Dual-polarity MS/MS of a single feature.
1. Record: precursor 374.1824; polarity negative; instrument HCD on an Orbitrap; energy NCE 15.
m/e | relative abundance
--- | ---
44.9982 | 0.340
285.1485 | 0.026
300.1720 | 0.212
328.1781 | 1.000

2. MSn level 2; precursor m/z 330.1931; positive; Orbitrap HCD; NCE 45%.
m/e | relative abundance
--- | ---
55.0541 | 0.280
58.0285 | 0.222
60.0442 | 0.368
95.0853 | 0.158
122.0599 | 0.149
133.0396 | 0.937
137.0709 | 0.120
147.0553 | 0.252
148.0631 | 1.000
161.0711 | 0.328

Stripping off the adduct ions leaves 329.1842 from 374.1824 as [M+HCOO]-; 329.1858 from 330.1931 as [M+H]+.
Formula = C17H23N5O2
Fragments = from the [M+HCOO]- precursor, 328.1781 C17H22N5O2-
Smiles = c1(-c2ccc(OC)nc2)cn(CC(=O)NC2CCCCCC2)nn1
